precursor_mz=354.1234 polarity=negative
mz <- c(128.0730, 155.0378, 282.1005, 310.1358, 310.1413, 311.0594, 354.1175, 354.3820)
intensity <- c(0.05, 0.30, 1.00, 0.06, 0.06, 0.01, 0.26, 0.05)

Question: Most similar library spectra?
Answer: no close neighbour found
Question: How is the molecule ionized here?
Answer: [M-H]-
Question: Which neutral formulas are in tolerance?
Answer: C16H22ClN3O4 (+2.2 ppm), C14H24ClF2N3OS (+2.8 ppm), C19H18FN3O3 (-7.2 ppm), C12H18FN9OS (-9.1 ppm); 73 CHNOPSFCl formulas within 10 ppm
Question: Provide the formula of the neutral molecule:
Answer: C16H22ClN3O4
Question: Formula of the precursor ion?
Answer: C16H21ClN3O4-
Question: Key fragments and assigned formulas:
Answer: 310.1358 C15H21ClN3O2-; 155.0378 C7H8ClN2-; 128.0730 C6H10NO2-
Question: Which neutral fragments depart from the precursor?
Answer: CO2 (carbon dioxide) to 310.1358
Question: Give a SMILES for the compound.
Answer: CC(C)c1ncc(Cl)c(C(=O)N(CCC(=O)O)C2CCOCC2)n1
Question: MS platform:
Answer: Bruker timsTOF Pro 2
Question: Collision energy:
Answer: 20 eV
Question: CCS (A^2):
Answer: 193.7
